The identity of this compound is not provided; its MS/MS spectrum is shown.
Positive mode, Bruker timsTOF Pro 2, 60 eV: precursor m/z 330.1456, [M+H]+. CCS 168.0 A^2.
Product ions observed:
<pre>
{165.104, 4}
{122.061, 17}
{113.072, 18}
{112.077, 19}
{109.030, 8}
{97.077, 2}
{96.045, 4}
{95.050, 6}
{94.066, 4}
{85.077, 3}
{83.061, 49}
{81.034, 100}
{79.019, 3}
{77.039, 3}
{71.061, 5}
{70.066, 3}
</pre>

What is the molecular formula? C17H19N3O4. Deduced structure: c1(C(=O)N2CCN(C(C)=O)CC2)ccc(Cn2ccccc2=O)o1.
